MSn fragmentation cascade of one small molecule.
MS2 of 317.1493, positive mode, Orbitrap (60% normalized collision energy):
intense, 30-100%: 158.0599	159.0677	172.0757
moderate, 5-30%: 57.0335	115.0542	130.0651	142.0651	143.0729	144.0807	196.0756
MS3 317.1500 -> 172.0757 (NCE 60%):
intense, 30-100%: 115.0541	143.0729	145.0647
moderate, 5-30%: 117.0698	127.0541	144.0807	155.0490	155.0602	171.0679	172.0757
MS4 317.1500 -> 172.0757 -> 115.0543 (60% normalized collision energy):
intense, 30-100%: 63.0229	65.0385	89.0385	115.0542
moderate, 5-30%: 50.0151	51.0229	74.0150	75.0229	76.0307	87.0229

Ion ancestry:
C17H21N2O4+ -(C6H11NO3)-> C11H10NO+ -(C2H3NO)-> C9H7+
1. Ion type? [M+H]+
2. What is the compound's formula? C17H20N2O4
3. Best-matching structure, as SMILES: COC(=O)COc1ccc(NC(=O)C(C)CN)c2ccccc12
